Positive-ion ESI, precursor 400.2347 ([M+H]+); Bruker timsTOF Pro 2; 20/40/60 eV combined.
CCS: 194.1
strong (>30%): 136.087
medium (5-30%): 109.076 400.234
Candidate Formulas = C21H29N5O3 (+1.0 ppm), C17H34FNO8 (+1.4 ppm), C16H30ClN9O (+3.1 ppm), C21H34FNO3S (+7.7 ppm); 53 CHNOPSFCl formulas within 10 ppm
Formula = C21H29N5O3
Name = N-(3,5-dimethoxyphenyl)-1-{1-methyl-1H,4H,5H,6H,7H-pyrazolo[4,3-c]pyridine-4-carbonyl}piperidin-4-amine
Smiles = COc1cc(NC2CCN(C(=O)C3NCCc4c3cnn4C)CC2)cc(OC)c1
